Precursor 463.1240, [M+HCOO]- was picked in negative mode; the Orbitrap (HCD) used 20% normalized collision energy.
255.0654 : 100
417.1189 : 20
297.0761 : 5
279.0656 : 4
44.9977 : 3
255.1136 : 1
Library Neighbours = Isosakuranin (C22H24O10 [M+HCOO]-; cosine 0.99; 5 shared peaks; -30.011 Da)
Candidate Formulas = C15H26ClF6O2P (-1.2 ppm), C23H19FN4OS (-1.3 ppm), C21H22O9 (-1.4 ppm); 111 CHNOPSFCl formulas within 5 ppm
Formula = C21H22O9
Fragments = 417.1189 C21H21O9-; 297.0761 C17H13O5-; 279.0656 C17H11O4-; 255.0654 C15H11O4-; 44.9977 CHO2-
Class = Flavonoids
Groups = ketone; phenol; alcohol; glycoside; benzene ring
Name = Pinocembrin-7-O-D-glucoside
Smiles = O=C1CC(c2ccccc2)Oc2cc(OC3OC(CO)C(O)C(O)C3O)cc(O)c21
Reported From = Viscum articulatum, Viscum coloratum
